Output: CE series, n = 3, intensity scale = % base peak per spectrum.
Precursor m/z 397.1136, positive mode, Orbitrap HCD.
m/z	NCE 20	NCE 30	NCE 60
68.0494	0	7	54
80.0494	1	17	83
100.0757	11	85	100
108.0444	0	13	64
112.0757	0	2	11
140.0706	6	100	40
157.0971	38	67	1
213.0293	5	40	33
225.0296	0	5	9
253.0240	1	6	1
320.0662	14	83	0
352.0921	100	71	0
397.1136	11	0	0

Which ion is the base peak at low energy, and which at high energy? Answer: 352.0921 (C16H16F2N3O2S+) and 100.0757 (C5H10NO+), respectively.
Adduct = [M+H]+
Fragments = 352.0921 C16H16F2N3O2S+; 320.0662 C15H12F2N3OS+; 213.0293 C9H7F2N2S+; 157.0971 C7H13N2O2+; 140.0706 C7H10NO2+; 112.0757 C6H10NO+; 108.0444 C6H6NO+; 100.0757 C5H10NO+
Formula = C17H18F2N4O3S
Smiles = COC1CC(C(N)=O)N(CC(=O)Nc2nc(-c3ccc(F)c(F)c3)cs2)C1
